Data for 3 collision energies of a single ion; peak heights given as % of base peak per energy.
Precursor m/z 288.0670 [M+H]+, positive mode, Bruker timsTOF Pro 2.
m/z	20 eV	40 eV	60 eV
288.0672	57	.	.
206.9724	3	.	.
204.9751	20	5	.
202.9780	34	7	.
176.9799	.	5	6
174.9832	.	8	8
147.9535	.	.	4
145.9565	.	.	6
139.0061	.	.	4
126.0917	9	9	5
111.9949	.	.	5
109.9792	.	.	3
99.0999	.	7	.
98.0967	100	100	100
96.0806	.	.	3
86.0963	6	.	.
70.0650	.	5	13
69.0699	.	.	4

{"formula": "C12H15Cl2N3O", "smiles": "O=C(CN1CCCCC1)Nc1ncc(Cl)cc1Cl"}
